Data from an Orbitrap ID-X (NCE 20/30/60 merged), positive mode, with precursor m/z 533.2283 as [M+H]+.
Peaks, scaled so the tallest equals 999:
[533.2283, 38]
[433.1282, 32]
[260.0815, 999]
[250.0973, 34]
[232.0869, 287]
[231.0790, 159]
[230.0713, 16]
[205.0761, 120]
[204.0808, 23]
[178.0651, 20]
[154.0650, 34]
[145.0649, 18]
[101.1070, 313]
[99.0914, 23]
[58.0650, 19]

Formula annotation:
C29H27F3N6O
Connectivity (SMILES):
Cc1ccc(C(=O)Nc2ccc(CN3CCN(C)CC3)c(C(F)(F)F)c2)cc1C#Cc1cnc2cccnn12
Proper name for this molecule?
Ponatinib
